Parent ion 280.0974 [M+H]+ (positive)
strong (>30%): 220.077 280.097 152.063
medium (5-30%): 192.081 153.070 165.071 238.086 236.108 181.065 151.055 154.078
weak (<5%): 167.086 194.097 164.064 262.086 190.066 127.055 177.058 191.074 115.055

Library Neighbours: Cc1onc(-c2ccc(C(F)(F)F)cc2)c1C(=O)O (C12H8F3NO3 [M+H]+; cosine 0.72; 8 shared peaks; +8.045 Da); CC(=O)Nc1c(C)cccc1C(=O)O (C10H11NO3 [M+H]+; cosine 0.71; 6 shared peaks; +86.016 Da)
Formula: C17H13NO3
Fragments: 220.077 C15H10NO+, 192.081 C14H10N+, 152.063 C12H8+
Rdbe: 12
Smiles: Cc1onc(-c2ccc(-c3ccccc3)cc2)c1C(=O)O
Instrument: Bruker timsTOF Pro 2
Collision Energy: 20/40/60 eV combined
Ccs: 167.5
